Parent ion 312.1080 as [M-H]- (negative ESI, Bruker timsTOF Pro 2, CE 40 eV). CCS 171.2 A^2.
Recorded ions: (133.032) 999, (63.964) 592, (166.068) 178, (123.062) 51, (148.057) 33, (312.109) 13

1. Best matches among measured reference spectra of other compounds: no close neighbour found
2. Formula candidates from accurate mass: C15H20FNO3S (+1.5 ppm), C16H13F2N5 (+4.4 ppm), C12H19ClF3N3O (-5.1 ppm); 37 CHNOPSFCl formulas within 10 ppm
3. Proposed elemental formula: C15H20FNO3S
4. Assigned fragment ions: 166.068 C9H9FNO-, 148.057 C9H7FN-, 133.032 C5H9O2S-, 123.062 C8H8F-, 63.964 O2S-
5. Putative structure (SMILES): C1CCS(=O)(=O)C(CNC(=O)c2c(C)cc(F)cc2C)C1
